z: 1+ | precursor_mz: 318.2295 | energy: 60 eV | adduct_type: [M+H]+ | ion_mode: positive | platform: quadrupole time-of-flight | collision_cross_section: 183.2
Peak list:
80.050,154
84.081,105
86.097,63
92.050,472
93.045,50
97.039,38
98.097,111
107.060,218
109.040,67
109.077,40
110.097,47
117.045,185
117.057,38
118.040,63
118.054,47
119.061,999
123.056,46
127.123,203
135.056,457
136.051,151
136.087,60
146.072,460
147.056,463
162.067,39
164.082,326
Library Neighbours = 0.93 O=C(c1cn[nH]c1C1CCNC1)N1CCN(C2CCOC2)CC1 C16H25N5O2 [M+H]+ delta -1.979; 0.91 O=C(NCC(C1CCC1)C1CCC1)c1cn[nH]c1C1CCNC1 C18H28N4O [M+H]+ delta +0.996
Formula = C17H27N5O
Groups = amide, secondary amine, tertiary amine, piperidine, pyrrolidine, pyrazole
Smiles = O=C(c1cn[nH]c1C1CCNC1)N1CCC(N2CCCCC2)C1
